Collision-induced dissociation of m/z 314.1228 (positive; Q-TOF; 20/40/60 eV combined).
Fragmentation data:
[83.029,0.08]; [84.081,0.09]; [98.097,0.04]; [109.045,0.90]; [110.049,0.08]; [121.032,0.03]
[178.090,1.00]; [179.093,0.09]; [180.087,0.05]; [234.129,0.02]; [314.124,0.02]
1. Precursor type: [M+H]+
2. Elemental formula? C15H20FNO3S
3. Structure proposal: c1(CC(=O)N(C(C)CS(C)(=O)=O)C2CC2)cccc(F)c1
4. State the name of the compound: N-cyclopropyl-2-(3-fluorophenyl)-N-(1-methanesulfonylpropan-2-yl)acetamide
